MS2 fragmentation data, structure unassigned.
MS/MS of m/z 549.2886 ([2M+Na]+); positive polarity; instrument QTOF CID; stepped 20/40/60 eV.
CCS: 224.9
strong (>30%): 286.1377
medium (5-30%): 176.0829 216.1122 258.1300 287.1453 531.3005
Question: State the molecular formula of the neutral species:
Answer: C11H17N7O
Question: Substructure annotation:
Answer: amide; pyrazole
Question: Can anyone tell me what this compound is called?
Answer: 1-(propan-2-yl)-N-[2-(1H-1,2,3,4-tetrazol-5-yl)propan-2-yl]-1H-pyrazole-3-carboxamide
Question: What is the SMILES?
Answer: CC(C)n1ccc(C(=O)NC(C)(C)c2nnn[nH]2)n1
